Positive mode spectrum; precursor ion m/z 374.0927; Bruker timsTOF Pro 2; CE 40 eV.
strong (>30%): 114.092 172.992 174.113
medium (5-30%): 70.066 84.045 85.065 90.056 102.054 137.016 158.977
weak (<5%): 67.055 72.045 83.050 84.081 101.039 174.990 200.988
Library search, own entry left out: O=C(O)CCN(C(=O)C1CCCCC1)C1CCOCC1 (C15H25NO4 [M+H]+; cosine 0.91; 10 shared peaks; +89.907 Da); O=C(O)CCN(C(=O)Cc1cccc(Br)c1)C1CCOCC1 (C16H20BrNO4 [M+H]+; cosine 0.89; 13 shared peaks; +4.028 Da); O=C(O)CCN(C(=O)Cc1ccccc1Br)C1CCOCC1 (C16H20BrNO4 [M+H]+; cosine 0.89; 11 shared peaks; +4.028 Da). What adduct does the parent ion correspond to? [M+H]+. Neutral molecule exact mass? 373.0848. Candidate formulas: C17H21Cl2NO4 (+1.8 ppm), C17H16FN5S2 (+6.2 ppm), C15H20Cl2F3NO2 (+8.3 ppm); 134 CHNOPSFCl formulas within 10 ppm. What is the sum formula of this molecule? C17H21Cl2NO4. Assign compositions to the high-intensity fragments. 174.113 C8H16NO3+; 172.992 C8H7Cl2+; 114.092 C6H12NO+. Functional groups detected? carboxylic acid; amide; benzene ring; aryl chloride. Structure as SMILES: O=C(O)CCN(C(=O)CCc1cccc(Cl)c1Cl)C1CCOCC1.
